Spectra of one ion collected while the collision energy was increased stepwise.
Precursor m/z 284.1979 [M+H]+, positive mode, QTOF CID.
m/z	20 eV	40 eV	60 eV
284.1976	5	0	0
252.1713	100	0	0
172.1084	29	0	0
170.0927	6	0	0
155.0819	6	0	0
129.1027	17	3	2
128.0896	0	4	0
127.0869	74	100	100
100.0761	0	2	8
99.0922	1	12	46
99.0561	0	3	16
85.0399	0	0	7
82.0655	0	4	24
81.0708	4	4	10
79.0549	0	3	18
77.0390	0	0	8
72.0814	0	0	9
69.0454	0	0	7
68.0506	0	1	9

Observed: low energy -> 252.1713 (C13H22N3O2+) base peak; high energy -> 127.0869 (C6H11N2O+) base peak.
- Which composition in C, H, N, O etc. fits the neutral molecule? C14H25N3O3
- SMILES: CCN1CCN(C(=O)NC(C)C2(OC)CCC2)CC1=O
